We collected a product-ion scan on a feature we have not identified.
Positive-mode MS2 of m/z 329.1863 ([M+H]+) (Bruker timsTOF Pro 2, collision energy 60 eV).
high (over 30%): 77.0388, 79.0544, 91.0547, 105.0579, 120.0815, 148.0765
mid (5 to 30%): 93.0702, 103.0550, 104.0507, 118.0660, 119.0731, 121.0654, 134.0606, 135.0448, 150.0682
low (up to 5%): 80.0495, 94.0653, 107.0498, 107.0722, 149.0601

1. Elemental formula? C19H24N2O3
2. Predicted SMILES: COc1ccc(OC)c(CCNC(=O)c2ccc(N(C)C)cc2)c1
